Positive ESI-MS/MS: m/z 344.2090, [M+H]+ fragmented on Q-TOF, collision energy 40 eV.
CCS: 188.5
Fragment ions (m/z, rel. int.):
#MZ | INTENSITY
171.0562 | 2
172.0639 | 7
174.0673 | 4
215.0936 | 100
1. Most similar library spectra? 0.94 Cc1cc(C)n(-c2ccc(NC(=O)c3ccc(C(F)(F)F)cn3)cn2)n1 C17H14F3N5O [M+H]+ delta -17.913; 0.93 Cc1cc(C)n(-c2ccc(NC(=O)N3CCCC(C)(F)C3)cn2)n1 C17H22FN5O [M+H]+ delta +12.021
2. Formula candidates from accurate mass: C10H27ClFN9O (+1.8 ppm), C16H30N3O3P (-2.2 ppm), C18H25N5O2 (+2.6 ppm), C14H30FNO7 (+3.2 ppm), C10H30ClN9S (-4.7 ppm); 28 CHNOPSFCl formulas within 10 ppm
3. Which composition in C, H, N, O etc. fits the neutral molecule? C18H25N5O2
4. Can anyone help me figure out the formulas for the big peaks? 215.0936 C11H11N4O+, 174.0673 C9H8N3O+
5. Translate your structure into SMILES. n1cc(NC(=O)N2CCCC2(CC)CO)ccc1-n1nc(C)cc1C
